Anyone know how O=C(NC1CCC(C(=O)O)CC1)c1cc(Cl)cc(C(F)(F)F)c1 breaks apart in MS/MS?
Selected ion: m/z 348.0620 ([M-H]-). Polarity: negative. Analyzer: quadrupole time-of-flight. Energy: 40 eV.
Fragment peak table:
intense, >30%	124.077 [C7H10NO-]; 168.067 [C8H10NO3-]; 178.988 [C7H3ClF3-]
moderate, 5-30%	125.061 [C7H9O2-]; 348.062 [C15H14ClF3NO3-]
faint, <5%	221.993; 302.056 [C14H12ClF3NO-]
